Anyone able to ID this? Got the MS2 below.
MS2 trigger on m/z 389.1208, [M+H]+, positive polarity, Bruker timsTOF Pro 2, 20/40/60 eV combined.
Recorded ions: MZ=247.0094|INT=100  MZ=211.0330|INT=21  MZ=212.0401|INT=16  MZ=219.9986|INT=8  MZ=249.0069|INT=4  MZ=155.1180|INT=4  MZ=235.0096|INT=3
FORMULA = C19H21ClN4OS
SMILES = s1ccn2c(CN3CCCC(CC(N)=O)C3)c(-c3ccc(Cl)cc3)nc12
